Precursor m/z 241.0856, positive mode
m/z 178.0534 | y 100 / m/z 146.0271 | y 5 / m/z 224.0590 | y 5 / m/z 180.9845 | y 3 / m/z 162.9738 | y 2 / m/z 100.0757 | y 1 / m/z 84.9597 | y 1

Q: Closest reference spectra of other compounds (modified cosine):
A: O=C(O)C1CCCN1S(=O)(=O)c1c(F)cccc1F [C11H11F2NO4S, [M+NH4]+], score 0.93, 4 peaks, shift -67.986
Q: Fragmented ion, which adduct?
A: [M+NH4]+
Q: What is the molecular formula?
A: C7H13NO5S
Q: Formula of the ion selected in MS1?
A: C7H17N2O5S+
Q: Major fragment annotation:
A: 224.0590 C7H14NO5S+; 178.0534 C6H12NO3S+; 146.0271 C5H8NO2S+
Q: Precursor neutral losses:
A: H3N (ammonia from the adduct) to 224.0590
Q: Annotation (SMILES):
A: COC1CC(C(=O)O)N(S(C)(=O)=O)C1
Q: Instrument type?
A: Orbitrap ID-X
Q: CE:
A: NCE 20%
